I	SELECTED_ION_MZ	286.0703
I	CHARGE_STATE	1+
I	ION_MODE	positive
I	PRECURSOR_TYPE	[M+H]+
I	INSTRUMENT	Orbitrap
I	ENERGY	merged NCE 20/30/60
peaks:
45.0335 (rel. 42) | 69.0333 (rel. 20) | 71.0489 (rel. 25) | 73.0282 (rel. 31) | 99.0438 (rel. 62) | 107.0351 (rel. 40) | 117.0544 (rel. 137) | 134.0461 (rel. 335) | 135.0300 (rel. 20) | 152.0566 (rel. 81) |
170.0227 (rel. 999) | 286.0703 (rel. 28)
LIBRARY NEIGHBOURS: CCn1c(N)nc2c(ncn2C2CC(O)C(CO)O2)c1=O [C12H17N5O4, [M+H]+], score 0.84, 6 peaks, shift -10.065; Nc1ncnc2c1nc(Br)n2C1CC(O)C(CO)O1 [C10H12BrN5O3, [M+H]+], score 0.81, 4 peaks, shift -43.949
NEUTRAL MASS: 285.0629
CANDIDATE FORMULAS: C10H12ClN5O3 (+0.5 ppm), C7H12F5NO5 (-1.9 ppm), C15H11NO5 (-2.5 ppm), C6H13F2N7S2 (-4.1 ppm); 17 CHNOPSFCl formulas within 5 ppm
FORMULA: C10H12ClN5O3
FRAGMENTS: 170.0227 C5H5ClN5+, 134.0461 C5H4N5+, 117.0544 C5H9O3+, 99.0438 C5H7O2+, 45.0335 C2H5O+
CLASS: Purine 2-deoxyribonucleosides
GROUPS: alcohol, imidazole, pyrimidine, aryl chloride
NAME: Cladribine
SMILES: n1cn(C2CC(O)C(CO)O2)c2nc(Cl)nc(N)c12
